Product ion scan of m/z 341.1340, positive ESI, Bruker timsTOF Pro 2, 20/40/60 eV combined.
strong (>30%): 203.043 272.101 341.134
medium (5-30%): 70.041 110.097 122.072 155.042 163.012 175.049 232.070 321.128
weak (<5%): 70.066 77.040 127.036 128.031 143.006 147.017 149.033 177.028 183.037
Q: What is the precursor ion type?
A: [M+H]+
Q: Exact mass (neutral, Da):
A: 340.1259
Q: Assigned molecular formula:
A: C14H15F3N6O
Q: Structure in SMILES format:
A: O=C(NCC1(n2cncn2)CC1)c1cc(C(F)(F)F)nn1C1CC1
